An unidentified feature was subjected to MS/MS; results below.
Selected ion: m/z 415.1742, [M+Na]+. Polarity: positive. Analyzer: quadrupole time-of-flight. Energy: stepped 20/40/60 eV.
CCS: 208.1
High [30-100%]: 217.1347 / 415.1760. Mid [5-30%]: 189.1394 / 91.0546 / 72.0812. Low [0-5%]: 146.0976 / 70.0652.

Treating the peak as [M+Na]+ leaves a neutral of 415.1742 - 22.9892 = 392.1850 Da.
Entry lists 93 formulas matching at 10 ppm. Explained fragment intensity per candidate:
C22H24N4O3 +0.4 ppm, 100%
C20H26F2N4S +0.9 ppm, 100%
C12H22F2N10O3 +1.4 ppm, 100%
C15H24N10OS -1.4 ppm, 100%
Rather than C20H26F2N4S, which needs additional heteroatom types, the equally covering C22H24N4O3 is selected (+0.4 ppm, RDBE 13).
Fragment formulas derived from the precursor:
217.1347 C13H17N2O+, loss of C9H7N2NaO2
189.1394 C12H17N2+, loss of C10H7N2NaO3
91.0546 C7H7+, loss of C15H17N4NaO3; benzyl/tropylium
72.0812 C4H10N+, loss of C18H14N3NaO3
Cleaved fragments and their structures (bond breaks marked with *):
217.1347 *CN(C)C1CCN(Cc2ccccc2)C1=O
91.0546 *Cc1ccccc1
Assigned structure COc1ccc(-c2nc(CN(C)C3CCN(Cc4ccccc4)C3=O)no2)cc1; molecular formula C22H24N4O3.
